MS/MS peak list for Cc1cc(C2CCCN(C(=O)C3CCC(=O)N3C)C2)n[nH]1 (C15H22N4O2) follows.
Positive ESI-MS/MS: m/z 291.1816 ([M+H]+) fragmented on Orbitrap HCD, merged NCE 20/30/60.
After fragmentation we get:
ion at 41.038, 0.02 [C3H5+]; ion at 42.034, 0.05 [C2H4N+]; ion at 70.065, 0.20 [C4H8N+]; ion at 97.076, 0.08 [C5H9N2+]; ion at 98.060, 1.00 [C5H8NO+]; ion at 137.107, 0.04 [C8H13N2+]; ion at 149.107, 0.02 [C9H13N2+]; ion at 166.134, 0.67 [C9H16N3+]; ion at 291.182, 0.47 [C15H23N4O2+].
